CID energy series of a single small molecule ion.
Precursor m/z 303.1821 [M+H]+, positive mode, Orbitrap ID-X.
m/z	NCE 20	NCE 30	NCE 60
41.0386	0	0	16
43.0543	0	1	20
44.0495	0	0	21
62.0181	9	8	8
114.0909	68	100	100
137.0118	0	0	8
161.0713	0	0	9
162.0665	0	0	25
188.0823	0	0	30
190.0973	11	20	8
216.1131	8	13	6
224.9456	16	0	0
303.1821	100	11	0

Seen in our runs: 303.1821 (C16H23N4O2+) tops the low-energy scan, 114.0909 (C6H12NO+) tops the high-energy scan.
Annotate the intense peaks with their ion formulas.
216.1131 C12H14N3O+, 190.0973 C10H12N3O+, 188.0823 C10H10N3O+, 162.0665 C8H8N3O+, 114.0909 C6H12NO+, 44.0495 C2H6N+, 43.0543 C3H7+, 41.0386 C3H5+
Write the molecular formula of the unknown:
C16H22N4O2
Inferred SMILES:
CCn1c(=O)c(NCCNC(=O)C(C)C)nc2ccccc21
